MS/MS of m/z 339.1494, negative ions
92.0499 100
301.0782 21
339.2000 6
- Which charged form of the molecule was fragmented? [M-H]-
- Possible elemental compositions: C15H24N4O3S (-0.7 ppm), C15H21F5N2O (-2.1 ppm), C9H25N8O2PS (+2.3 ppm), C23H20N2O (-2.6 ppm), C16H25N2O4P (+4.4 ppm); 22 CHNOPSFCl formulas within 5 ppm
- Which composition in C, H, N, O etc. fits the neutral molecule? C15H24N4O3S
- Assign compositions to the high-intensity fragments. 92.0499 C6H6N-
- Present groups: sulfonamide, urea, benzene ring, piperidine
- Proposed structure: c1cccc(NC(=O)NCC2CCN(S(=O)(=O)N(C)C)CC2)c1
- Instrument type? Orbitrap ID-X
- Collision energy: NCE 30%
